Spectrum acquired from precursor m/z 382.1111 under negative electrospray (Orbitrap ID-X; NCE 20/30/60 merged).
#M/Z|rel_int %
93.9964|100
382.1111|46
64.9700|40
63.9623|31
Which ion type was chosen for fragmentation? [M-H]-. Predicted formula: C16H22ClN5O2S. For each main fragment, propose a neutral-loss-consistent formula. 93.9964 CH4NO2S-; 64.9700 HO2S-; 63.9623 O2S-. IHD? 8. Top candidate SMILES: CNS(=O)(=O)C1CCN(Cc2nnc(-c3ccc(Cl)cc3)n2C)CC1.
